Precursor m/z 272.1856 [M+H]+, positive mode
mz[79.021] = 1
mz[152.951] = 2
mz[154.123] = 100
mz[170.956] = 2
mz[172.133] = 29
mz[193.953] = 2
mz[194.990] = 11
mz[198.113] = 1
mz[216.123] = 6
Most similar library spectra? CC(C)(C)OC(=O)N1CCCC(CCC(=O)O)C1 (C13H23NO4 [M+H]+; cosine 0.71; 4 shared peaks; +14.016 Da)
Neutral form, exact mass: 271.1784
Give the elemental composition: C14H25NO4
Note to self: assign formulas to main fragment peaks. 216.123 C10H18NO4+; 172.133 C9H18NO2+; 154.123 C9H16NO+
functional_groups: carboxylic acid, carbamate
Deduced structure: CC(C)(C)OC(=O)NCC1(CC(=O)O)CCCCC1
MS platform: Orbitrap ID-X
Collision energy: NCE 20%
